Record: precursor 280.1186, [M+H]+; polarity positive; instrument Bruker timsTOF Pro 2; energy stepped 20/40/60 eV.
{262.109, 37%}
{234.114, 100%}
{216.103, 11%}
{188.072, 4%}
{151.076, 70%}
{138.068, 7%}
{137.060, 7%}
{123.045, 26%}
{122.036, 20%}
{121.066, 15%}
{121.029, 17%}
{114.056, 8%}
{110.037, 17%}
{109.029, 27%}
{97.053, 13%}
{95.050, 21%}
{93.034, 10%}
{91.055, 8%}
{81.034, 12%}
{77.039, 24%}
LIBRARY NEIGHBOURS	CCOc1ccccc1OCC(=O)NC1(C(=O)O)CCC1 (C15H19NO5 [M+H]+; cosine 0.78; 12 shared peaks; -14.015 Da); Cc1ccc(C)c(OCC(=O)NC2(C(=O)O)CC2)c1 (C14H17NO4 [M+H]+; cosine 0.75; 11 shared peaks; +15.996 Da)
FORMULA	C14H17NO5
FRAGMENTS	262.109 C14H16NO4+; 234.114 C13H16NO3+; 151.076 C9H11O2+; 123.045 C7H7O2+; 109.029 C6H5O2+
NEUTRAL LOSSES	H2O (water) to 262.109; CH2O2 (formic acid (or H2O + CO)) to 234.114
DIAGNOSTIC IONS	77.039 = phenyl
NAME	1-[2-(2-ethoxyphenoxy)acetamido]cyclopropane-1-carboxylic acid
SMILES	CCOc1ccccc1OCC(=O)NC1(C(=O)O)CC1
